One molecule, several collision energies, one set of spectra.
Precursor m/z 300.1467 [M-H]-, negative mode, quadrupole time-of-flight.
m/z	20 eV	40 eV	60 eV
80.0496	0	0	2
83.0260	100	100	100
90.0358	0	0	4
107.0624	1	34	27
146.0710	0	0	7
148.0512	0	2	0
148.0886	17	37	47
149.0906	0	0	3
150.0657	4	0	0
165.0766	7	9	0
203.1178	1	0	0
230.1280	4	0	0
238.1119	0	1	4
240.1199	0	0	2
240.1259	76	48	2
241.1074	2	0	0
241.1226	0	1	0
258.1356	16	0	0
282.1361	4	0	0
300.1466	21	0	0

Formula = C15H19N5O2
Smiles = Cc1nc(C2(NC(=O)c3cc(C4CC4)[nH]n3)CCCC2)no1
Name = 5-cyclopropyl-N-[1-(5-methyl-1,2,4-oxadiazol-3-yl)cyclopentyl]-1H-pyrazole-3-carboxamide
